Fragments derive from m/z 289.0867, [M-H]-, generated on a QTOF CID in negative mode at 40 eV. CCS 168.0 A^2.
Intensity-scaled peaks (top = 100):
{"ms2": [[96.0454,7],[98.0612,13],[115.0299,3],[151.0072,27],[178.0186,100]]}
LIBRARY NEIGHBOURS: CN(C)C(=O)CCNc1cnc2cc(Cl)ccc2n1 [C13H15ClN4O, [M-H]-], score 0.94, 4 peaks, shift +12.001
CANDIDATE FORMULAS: C14H15ClN4O (+1.9 ppm), C12H19O6P (+7.1 ppm), C7H9F3N10 (-8.3 ppm), C10H21Cl2FN2O2 (-8.4 ppm); 50 CHNOPSFCl formulas within 10 ppm
FORMULA: C14H15ClN4O
FRAGMENTS: 178.0186 C8H5ClN3-; 98.0612 C5H8NO-; 96.0454 C5H6NO-
SMILES: O=C1NCCCC1CNc1cnc2cc(Cl)ccc2n1
NAME: 3-{[(6-chloroquinoxalin-2-yl)amino]methyl}piperidin-2-one
